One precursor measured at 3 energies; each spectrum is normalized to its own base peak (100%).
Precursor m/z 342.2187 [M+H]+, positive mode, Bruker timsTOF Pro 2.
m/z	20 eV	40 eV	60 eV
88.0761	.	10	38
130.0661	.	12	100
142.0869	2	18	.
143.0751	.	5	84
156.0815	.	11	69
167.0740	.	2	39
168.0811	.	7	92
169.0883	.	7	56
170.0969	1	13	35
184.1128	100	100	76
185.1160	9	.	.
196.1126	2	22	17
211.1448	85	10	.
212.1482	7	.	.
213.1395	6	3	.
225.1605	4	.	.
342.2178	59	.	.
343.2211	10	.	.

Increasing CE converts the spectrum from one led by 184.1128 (C13H14N+) to one led by 130.0661 (C9H8N+).
Fragments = 211.1448 C11H19N2O2+, 196.1126 C14H14N+, 184.1128 C13H14N+, 170.0969 C12H12N+, 169.0883 C12H11N+, 168.0811 C12H10N+, 167.0740 C12H9N+, 156.0815 C11H10N+
Formula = C20H27N3O2
Smiles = O=C(CCN1CCCCC1c1cc2ccccc2[nH]1)N1CCOCC1
